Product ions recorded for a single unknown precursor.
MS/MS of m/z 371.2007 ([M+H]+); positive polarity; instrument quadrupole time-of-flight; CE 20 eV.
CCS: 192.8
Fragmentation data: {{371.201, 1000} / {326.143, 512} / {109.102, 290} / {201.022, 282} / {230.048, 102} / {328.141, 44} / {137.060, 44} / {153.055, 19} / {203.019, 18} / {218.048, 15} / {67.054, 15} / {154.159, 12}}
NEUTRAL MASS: 370.1926
PRECURSOR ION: C18H31N2O4S+
FORMULA: C18H30N2O4S
RDBE: 5
SMILES: COc1ccc(S(=O)(=O)NCC2(N(C)C)CCCC(C)C2)cc1OC
NAME: N-{[1-(dimethylamino)-3-methylcyclohexyl]methyl}-3,4-dimethoxybenzene-1-sulfonamide
